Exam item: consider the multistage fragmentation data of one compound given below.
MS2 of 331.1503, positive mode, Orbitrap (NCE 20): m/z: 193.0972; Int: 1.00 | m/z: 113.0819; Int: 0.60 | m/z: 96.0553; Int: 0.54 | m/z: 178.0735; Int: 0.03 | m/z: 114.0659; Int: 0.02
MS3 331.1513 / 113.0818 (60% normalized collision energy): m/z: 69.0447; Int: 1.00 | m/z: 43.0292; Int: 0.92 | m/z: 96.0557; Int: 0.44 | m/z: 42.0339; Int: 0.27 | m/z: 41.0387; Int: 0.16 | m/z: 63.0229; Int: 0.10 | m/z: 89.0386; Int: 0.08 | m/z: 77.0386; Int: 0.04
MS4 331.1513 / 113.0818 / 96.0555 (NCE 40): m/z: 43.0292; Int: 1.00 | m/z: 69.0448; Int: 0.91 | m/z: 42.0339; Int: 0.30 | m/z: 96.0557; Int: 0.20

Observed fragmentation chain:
C15H19N6O3+, minus C11H10N2O3 gives C4H9N4+, minus H3N gives C4H6N3+
Which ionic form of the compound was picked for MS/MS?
[M+H]+
So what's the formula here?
C15H18N6O3
Tentative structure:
COc1cc2c(cc1NC(=O)NCc1cnn(C)n1)NC(=O)CC2
